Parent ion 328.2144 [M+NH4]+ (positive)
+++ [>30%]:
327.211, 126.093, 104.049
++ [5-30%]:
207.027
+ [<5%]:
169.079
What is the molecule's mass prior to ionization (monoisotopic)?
310.1794
State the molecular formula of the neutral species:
C18H22N4O
Give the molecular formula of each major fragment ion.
169.079 C11H9N2+, 104.049 C7H6N+
Which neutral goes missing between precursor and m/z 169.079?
C7H17N3O
Which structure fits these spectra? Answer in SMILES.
O=C(c1ccc(CN2CCCC2)cc1)N1CCc2[nH]ncc2C1
Instrument:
Bruker timsTOF Pro 2
Energy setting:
stepped 20/40/60 eV
CCS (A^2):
149.2
